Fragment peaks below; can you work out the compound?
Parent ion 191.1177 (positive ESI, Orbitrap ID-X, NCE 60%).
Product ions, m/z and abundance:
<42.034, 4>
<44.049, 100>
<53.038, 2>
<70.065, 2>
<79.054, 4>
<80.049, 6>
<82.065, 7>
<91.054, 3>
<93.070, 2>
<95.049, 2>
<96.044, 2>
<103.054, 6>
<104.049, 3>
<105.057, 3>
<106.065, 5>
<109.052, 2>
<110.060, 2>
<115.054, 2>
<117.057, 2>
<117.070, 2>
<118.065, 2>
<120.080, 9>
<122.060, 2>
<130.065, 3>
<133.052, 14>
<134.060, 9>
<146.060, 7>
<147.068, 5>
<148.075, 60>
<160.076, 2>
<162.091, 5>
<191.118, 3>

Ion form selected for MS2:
[M+H]+
Which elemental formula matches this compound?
C11H14N2O
Annotation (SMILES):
O=c1cccc2n1CC1CNCC2C1
Name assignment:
Cytisine
Which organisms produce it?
Laburnum anagyroides, Baptisia australis, Thermopsis lanceolata, among others
